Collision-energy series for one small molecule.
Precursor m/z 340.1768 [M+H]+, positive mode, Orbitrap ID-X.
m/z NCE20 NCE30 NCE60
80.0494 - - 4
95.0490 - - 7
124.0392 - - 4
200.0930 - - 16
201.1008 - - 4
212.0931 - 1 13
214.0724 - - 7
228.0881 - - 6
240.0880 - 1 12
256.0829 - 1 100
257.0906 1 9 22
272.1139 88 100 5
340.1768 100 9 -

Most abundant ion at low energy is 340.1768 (C18H22N5O2+); at high energy it is 256.0829 (C12H10N5O2+).
Q: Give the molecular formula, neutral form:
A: C18H21N5O2
Q: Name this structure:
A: N-[3-(cyclopentyloxy)-4-methoxyphenyl]-9-methyl-9H-purin-6-amine
Q: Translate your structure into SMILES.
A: C1CCCC1Oc1cc(Nc2ncnc3c2ncn3C)ccc1OC
